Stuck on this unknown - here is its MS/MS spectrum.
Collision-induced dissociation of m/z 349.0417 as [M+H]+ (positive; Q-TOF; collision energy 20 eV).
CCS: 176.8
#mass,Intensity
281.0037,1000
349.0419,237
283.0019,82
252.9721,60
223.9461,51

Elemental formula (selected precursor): C13H14BrN6O+
Assign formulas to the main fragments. 281.0037 C10H10BrN4O+; 252.9721 C8H6BrN4O+; 223.9461 C7H3BrN3O+
Deduce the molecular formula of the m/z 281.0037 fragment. C10H10BrN4O+
Identify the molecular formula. C13H13BrN6O
Index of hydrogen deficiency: 10
What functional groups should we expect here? amide; imidazole; pyrazole; pyrimidine; aryl bromide
Structure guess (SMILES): O=C(NCCCn1ccnc1)c1cc2ncc(Br)cn2n1
